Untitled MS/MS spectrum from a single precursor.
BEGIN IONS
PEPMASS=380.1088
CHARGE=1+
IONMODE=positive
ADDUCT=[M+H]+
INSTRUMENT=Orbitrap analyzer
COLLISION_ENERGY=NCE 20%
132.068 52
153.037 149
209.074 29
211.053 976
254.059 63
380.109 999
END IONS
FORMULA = C17H21N3O3S2
SMILES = CCCc1cc(C(=O)NN=C(C)c2ccc(NS(C)(=O)=O)cc2)cs1
NAME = N-(4-{N-[(5-propyl-3-thienyl)carbonyl]ethanehydrazonoyl}phenyl)methanesulfonamide
